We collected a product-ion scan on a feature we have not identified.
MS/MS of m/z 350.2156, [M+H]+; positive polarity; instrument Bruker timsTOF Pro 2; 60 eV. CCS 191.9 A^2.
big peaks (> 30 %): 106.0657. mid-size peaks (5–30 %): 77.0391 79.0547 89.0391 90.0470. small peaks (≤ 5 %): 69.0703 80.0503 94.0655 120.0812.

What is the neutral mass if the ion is [M+H]+? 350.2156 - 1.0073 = 349.2083 Da.
At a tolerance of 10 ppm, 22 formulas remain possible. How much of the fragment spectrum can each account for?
C18H25F2N5 +1.5 ppm, 100%
C20H31NO2S +2.2 ppm, 100%
C20H28FNO3 +8.6 ppm, 100%
C17H27N5O3 -8.8 ppm, 100%
C16H27N7S +9.9 ppm, 100%
The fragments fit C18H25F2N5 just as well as C20H31NO2S, but the true formula is C20H31NO2S (+2.2 ppm, RDBE 6).
Fragment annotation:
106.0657 C7H8N+, loss of C13H24O2S
90.0470 C7H6+, loss of C13H26NO2S
89.0391 C7H5+, loss of C13H27NO2S
79.0547 C6H7+, loss of C14H25NO2S
77.0391 C6H5+, loss of C14H27NO2S; phenyl
Structure: O=S(Cc1cccc(NC2CCCCCCC2)c1)C1CCOCC1 (C20H31NO2S).
